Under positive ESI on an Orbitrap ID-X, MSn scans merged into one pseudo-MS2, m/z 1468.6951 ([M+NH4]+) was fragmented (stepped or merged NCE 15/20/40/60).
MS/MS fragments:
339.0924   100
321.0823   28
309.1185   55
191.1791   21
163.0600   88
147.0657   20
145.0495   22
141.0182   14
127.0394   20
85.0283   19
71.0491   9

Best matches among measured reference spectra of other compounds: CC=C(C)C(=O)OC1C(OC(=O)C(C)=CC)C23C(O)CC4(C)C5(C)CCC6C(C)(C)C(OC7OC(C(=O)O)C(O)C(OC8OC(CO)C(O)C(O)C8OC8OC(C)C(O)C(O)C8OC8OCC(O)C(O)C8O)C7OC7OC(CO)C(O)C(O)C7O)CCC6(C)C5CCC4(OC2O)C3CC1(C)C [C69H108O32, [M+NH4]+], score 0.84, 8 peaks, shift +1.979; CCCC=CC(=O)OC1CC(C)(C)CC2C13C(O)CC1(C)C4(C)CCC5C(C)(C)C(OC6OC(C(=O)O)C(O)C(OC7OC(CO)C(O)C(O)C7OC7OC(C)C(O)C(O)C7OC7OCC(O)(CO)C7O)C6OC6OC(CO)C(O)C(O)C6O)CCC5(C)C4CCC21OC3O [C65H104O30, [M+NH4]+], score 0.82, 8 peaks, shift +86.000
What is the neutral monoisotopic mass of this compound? 1450.6616
So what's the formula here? C68H106O33
What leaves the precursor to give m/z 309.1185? C56H89NO24
State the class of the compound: Terpene glycosides
Annotated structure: C(O)C1OC(OC2C(OC3CCC4(C)C(CCC5(C)C4CCC46OC(O)C7(C(OC(C)=O)CC54C)C(OC(C)=O)C(OC(=O)C(C)=CC)C(C)(C)CC76)C3(C)C)OC(C(=O)O)C(O)C2OC2OC(CO)C(O)C(O)C2OC2OC(C)C(O)C(O)C2OC2OCC(O)C(O)C2O)C(O)C(O)C1O
